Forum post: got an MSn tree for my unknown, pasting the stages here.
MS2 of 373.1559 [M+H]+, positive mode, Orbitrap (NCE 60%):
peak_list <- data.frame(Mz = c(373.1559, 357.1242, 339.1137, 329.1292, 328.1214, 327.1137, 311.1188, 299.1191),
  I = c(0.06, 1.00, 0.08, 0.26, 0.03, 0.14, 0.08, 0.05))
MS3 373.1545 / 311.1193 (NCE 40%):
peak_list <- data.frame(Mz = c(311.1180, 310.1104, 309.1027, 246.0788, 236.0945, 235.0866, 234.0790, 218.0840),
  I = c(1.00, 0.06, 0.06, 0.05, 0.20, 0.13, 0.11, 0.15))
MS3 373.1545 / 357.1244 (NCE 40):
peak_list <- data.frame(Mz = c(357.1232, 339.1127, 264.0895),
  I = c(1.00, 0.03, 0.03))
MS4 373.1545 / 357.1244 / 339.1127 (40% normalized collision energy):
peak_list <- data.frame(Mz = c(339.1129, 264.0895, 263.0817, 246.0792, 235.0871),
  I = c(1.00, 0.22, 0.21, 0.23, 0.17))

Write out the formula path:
C23H21N2O3+, minus C2H6O2 gives C21H15N2O+
C23H21N2O3+, minus CH4 gives C22H17N2O3+, minus H2O gives C22H15N2O2+
- Molecular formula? C23H20N2O3
- Which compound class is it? Benzene and substituted derivatives / Diphenylethers
- Structure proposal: COc1cc2nccc(Nc3cccc(Oc4ccccc4)c3)c2cc1OC
